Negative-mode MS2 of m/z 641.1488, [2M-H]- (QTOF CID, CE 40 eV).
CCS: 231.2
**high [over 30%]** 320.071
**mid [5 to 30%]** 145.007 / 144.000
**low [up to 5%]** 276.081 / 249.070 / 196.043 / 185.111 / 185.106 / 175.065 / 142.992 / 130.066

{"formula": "C14H15N3O4S", "groups": "carboxylic acid; aniline nitrogen; sulfonamide; benzene ring; pyrazole", "smiles": "Cn1cc(S(=O)(=O)N2CCCc3c(C(=O)O)cccc32)cn1"}
